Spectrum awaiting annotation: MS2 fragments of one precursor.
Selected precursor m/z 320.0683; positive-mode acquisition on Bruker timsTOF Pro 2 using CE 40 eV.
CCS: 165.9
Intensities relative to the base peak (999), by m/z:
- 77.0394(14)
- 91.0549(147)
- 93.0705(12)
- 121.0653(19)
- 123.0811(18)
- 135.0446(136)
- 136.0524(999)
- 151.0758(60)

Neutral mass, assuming [M+H]+: 320.0683 - 1.0073 = 319.0610 Da.
formula_candidates=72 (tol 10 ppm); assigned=C12H12F3N3O2S; error=+2.5 ppm; rdbe=7
Given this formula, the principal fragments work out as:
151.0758 C9H11O2+, loss of C3H2F3N3S
135.0446 C8H7O2+, loss of C4H6F3N3S
Candidate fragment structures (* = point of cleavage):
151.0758 *Cc1cccc(OC)c1OC
135.0446 *c1cccc(OC)c1OC
Which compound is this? N-[(2,3-dimethoxyphenyl)methyl]-5-(trifluoromethyl)-1,3,4-thiadiazol-2-amine, C12H12F3N3O2S, SMILES COc1cccc(CNc2nnc(C(F)(F)F)s2)c1OC.
